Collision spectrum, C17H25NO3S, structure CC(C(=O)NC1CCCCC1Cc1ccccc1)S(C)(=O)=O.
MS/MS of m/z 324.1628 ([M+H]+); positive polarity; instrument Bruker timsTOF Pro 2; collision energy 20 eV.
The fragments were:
m/z;abundance;Ion
81.070;0.082;C6H9+
91.055;0.629;C7H7+
95.086;0.163;C7H11+
105.070;0.279;C8H9+
117.070;0.049;C9H9+
135.011;0.049;C4H7O3S+
152.038;1.000;C4H10NO3S+
154.034;0.058;C7H8NOS+
173.133;0.399;C13H17+
324.163;0.108;C17H26NO3S+
Ion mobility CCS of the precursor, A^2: 171.1
